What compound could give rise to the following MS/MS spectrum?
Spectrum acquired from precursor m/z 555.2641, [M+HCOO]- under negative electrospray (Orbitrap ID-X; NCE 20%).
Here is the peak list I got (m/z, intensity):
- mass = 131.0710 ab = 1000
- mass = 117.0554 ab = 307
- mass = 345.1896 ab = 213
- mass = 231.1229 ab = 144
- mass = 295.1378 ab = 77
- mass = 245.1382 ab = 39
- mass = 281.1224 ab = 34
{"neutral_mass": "510.2676", "precursor_ion": "C24H43O14-", "fragments": "345.1896 C17H29O7-, 131.0710 C6H11O3-, 117.0554 C5H9O3-", "formula": "C23H42O12", "rdbe": "3", "class": "Depsipeptides", "groups": "ester; alcohol", "smiles": "OC(C(O)COC(=O)C(OC(=O)C(OC(=O)C(O)C(C)CC)C(C)C)C(C)CC)C(O)C(O)CO"}
